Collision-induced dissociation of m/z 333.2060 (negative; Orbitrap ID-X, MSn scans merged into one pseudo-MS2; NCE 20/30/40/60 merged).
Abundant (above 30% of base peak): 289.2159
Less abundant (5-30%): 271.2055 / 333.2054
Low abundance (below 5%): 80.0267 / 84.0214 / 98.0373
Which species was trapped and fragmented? [M-H]-
Assigned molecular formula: C20H30O4
Q: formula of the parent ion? C20H29O4-
Major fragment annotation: 289.2159 C19H29O2-, 271.2055 C19H27O-
What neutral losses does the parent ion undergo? CO2 (carbon dioxide) to 289.2159
Which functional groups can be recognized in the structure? carboxylic acid, ketone, alcohol
Proposed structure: C=C1CCC2C(C)(C)CCCC2(C)C1CC=C(CO)C(=O)C(=O)O
